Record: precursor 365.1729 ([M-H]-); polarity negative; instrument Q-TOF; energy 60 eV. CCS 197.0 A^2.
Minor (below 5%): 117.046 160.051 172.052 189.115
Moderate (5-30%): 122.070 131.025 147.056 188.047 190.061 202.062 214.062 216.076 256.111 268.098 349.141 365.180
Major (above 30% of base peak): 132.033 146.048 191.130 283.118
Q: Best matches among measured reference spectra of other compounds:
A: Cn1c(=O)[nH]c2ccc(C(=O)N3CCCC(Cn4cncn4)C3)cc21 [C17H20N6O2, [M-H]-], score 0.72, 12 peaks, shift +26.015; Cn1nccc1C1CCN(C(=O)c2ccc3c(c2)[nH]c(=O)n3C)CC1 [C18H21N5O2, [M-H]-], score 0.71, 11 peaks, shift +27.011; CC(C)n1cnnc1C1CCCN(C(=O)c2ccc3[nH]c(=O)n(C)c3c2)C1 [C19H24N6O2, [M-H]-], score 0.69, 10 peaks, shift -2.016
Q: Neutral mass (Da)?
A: 366.1804
Q: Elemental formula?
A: C19H22N6O2
Q: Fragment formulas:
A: 349.141 C18H17N6O2-; 256.111 C14H14N3O2-; 216.076 C11H10N3O2-; 214.062 C11H8N3O2-; 202.062 C10H8N3O2-; 191.130 C10H15N4-; 188.047 C9H6N3O2-; 147.056 C8H7N2O-
Q: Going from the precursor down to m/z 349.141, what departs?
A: CH4
Q: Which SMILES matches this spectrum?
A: Cn1c(=O)[nH]c2cc(C(=O)N3CCCC(c4nnc5n4CCC5)C3)ccc21
